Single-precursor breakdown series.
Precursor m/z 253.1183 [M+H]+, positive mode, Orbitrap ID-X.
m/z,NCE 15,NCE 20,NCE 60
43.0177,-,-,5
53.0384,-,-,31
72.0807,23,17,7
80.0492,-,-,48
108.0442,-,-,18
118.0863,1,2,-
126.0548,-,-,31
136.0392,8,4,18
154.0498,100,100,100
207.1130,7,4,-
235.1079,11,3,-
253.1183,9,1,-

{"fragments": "235.1079 C12H15N2O3+, 136.0392 C7H6NO2+, 126.0548 C6H8NO2+, 108.0442 C6H6NO+, 80.0492 C5H6N+, 72.0807 C4H10N+, 53.0384 C4H5+", "formula": "C12H16N2O4", "smiles": "CCCN(CC(=O)O)C(=O)c1ccc(C)[nH]c1=O"}
